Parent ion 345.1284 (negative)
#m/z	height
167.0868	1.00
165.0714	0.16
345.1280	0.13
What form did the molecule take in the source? [M-H]-. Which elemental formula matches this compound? C18H22N2O3S. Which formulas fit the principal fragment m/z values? 167.0868 C13H11-; 165.0714 C13H9-. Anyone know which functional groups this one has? sulfonamide; benzene ring; morpholine. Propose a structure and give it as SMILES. O=S(=O)(NCC(c1ccccc1)c1ccccc1)N1CCOCC1. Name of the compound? N-(2,2-diphenylethyl)morpholine-4-sulfonamide. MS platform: Bruker timsTOF Pro 2. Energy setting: 20/40/60 eV combined. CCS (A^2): 184.2.
